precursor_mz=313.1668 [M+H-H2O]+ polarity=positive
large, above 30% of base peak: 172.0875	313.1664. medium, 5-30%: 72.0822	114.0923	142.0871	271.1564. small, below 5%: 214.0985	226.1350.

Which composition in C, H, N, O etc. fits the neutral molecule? C17H22N4O3. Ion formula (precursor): C17H21N4O2+. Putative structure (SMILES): CCn1cc(C2OCCCC2NC(=O)Cn2ccccc2=O)cn1. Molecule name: N-[(2R,3S)-2-(1-ethyl-1H-pyrazol-4-yl)oxan-3-yl]-2-(2-oxo-1,2-dihydropyridin-1-yl)acetamide. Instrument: Bruker timsTOF Pro 2. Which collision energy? 20 eV. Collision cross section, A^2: 181.6.
